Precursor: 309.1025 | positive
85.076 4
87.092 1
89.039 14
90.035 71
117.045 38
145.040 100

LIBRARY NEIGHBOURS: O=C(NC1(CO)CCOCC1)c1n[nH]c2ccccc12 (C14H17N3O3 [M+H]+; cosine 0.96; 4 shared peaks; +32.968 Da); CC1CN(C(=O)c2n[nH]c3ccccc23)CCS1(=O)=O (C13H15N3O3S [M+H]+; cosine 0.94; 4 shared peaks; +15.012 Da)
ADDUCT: [M+H]+
FORMULA: C13H16N4O3S
PRECURSOR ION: C13H17N4O3S+
GROUPS: amide, sulfonamide, benzene ring, piperazine, pyrazole
SMILES: CS(=O)(=O)N1CCN(C(=O)c2n[nH]c3ccccc23)CC1
INSTRUMENT: Bruker timsTOF Pro 2
COLLISION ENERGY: 60 eV
CCS: 166.2
